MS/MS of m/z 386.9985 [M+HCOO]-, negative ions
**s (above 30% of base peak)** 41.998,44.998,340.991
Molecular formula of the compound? C16H11BrN2O2. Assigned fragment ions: 41.998 CNO-. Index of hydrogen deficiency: 12. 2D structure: NC(=O)c1cc(Oc2ccc(Br)cc2)nc2ccccc12. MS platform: Orbitrap ID-X. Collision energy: 15% (normalized).
